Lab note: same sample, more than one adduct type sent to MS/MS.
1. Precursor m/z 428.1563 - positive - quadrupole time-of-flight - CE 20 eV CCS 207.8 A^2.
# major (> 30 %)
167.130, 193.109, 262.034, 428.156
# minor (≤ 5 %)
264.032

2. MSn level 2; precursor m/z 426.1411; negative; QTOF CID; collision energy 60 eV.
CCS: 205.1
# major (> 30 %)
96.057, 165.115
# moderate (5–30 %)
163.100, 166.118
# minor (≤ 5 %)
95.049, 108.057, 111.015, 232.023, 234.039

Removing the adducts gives 427.1490 from 428.1563 as [M+H]+; 427.1484 from 426.1411 as [M-H]-.
Formula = C21H22FN5O2S
Fragments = from the [M-H]- precursor, 165.115 C8H13N4-; 96.057 C4H6N3-
Smiles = Cc1nc(C2CCCN(C(=O)c3sc(NC(=O)c4cccc(F)c4)cc3C)C2)n[nH]1
Name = 3-fluoro-N-{4-methyl-5-[3-(5-methyl-1H-1,2,4-triazol-3-yl)piperidine-1-carbonyl]thiophen-2-yl}benzamide
